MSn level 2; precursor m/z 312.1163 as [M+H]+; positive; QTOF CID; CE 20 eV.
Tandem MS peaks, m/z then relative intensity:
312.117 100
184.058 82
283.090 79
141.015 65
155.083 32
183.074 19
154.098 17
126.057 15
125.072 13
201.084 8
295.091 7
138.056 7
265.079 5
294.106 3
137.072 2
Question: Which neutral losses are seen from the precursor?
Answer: H3N (ammonia) to 295.091
Question: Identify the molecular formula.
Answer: C14H15F2N3O3
Question: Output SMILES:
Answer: O=C1CC(C(=O)NCCNC(=O)c2ccc(F)cc2F)CN1
